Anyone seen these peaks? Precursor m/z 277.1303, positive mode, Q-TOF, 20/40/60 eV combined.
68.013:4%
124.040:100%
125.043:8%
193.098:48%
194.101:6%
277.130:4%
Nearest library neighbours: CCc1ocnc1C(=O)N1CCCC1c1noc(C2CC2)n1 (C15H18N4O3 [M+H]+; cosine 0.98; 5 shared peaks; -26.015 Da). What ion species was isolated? [M+H]+. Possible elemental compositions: C10H17FN4O4 (-1.3 ppm), C13H16N4O3 (+2.8 ppm), C7H18F2N4O5 (-5.4 ppm), C9H20F3N2O2P (+5.7 ppm), C10H20N4O3S (-9.4 ppm); 17 CHNOPSFCl formulas within 10 ppm. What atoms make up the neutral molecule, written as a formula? C13H16N4O3. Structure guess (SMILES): C1CC(c2noc(C)n2)N(C(=O)c2ncoc2CC)C1. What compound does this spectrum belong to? 3-[1-(5-ethyl-1,3-oxazole-4-carbonyl)pyrrolidin-2-yl]-5-methyl-1,2,4-oxadiazole.
